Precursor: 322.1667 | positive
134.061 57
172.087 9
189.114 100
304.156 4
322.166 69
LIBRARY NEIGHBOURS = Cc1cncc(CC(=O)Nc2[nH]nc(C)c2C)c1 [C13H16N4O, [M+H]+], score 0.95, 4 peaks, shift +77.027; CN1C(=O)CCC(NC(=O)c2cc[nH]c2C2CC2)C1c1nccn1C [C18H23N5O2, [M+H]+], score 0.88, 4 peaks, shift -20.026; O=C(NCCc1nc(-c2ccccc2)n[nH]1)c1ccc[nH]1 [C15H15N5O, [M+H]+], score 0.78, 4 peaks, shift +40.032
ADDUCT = [M+H]+
NEUTRAL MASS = 321.1590
FORMULA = C18H19N5O
FRAGMENTS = 189.114 C10H13N4+, 172.087 C10H10N3+, 134.061 C8H8NO+
GROUPS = amide; benzene ring; pyridine
SMILES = Cc1ccc(CC(=O)NCCc2nc(-c3ccccc3)n[nH]2)cn1
INSTRUMENT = Bruker timsTOF Pro 2
COLLISION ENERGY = 20 eV
CCS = 168.9
